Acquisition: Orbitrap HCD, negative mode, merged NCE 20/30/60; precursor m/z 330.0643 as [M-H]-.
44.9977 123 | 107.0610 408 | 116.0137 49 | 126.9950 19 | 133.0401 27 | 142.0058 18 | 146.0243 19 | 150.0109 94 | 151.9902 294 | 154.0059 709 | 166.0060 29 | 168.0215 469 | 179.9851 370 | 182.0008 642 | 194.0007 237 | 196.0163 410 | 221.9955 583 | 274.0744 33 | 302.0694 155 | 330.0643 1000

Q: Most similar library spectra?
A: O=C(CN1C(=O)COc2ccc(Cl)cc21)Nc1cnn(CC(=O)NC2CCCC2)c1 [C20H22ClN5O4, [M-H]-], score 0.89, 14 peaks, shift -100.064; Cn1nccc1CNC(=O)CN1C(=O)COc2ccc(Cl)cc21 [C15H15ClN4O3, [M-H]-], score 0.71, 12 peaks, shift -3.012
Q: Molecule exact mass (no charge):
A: 331.0724
Q: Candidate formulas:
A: C7H15F5N3O4P (-1.4 ppm), C16H14ClN3O3 (-2.4 ppm), C9H19ClFN5OS2 (+3.7 ppm); 38 CHNOPSFCl formulas within 5 ppm
Q: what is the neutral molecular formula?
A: C16H14ClN3O3
Q: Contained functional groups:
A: amide, lactam, benzene ring, pyridine, aryl chloride
Q: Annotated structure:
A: Cc1ccncc1NC(=O)CN1C(=O)COc2ccc(Cl)cc21
Q: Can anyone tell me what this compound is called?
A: 2-(6-chloro-3-oxo-2,3-dihydro-4H-1,4-benzoxazin-4-yl)-N-(4-methylpyridin-3-yl)acetamide
